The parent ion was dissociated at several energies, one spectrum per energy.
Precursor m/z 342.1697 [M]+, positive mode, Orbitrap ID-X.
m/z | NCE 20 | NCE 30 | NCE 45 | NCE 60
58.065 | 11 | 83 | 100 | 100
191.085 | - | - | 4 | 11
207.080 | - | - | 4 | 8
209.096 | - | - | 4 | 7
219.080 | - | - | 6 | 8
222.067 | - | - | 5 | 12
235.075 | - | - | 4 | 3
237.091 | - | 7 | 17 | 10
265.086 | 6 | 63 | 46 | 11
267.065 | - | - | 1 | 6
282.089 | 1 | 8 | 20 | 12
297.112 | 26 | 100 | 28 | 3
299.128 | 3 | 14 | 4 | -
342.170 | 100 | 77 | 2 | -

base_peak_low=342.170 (C20H24NO4+); base_peak_high=58.065 (C3H8N+)
formula: C20H24NO4+
smiles: COc1ccc2c(c1O)-c1c(O)c(OC)cc3c1C(C2)[N+](C)(C)CC3
name: Magnoflorine
